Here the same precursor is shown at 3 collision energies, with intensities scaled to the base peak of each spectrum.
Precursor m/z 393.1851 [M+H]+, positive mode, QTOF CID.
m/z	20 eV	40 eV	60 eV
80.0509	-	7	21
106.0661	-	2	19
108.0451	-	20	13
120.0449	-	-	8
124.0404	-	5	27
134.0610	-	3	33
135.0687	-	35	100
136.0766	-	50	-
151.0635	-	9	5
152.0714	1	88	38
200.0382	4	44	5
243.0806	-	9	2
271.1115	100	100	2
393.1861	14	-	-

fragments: 200.0382 C8H10NO3S+; 152.0714 C8H10NO2+; 136.0766 C8H10NO+; 135.0687 C8H9NO+; 134.0610 C8H8NO+; 108.0451 C6H6NO+; 106.0661 C7H8N+; 80.0509 C5H6N+
formula: C20H28N2O4S
name: 1-[3-(2,5-dimethylphenoxy)propyl]-N,N-diethyl-6-oxo-1,6-dihydropyridine-3-sulfonamide
smiles: CCN(CC)S(=O)(=O)c1ccc(=O)n(CCCOc2cc(C)ccc2C)c1
